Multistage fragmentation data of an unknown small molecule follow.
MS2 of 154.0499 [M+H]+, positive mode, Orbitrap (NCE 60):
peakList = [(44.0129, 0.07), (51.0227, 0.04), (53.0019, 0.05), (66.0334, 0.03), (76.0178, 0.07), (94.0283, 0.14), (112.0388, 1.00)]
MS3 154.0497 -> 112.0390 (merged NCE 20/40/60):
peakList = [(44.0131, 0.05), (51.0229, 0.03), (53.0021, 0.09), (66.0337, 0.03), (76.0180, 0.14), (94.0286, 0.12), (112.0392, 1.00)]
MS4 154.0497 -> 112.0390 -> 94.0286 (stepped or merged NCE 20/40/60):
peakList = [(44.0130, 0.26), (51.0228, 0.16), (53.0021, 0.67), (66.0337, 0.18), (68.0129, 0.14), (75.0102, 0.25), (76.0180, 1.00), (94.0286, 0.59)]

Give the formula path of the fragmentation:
C7H8NO3+ -(C2H2O)-> C5H6NO2+ -(H2O)-> C5H4NO+
Molecular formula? C7H7NO3. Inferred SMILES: COC(=O)c1ccc(O)cn1.
